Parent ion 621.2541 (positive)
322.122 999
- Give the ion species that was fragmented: [2M+Na]+
- What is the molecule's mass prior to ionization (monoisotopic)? 299.1322
- Based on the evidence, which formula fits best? C18H18FNO2
- Identify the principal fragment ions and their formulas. 322.122 C18H18FNNaO2+
- Instrument: Bruker timsTOF Pro 2
- Which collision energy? 20 eV
- Collision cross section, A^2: 240.8
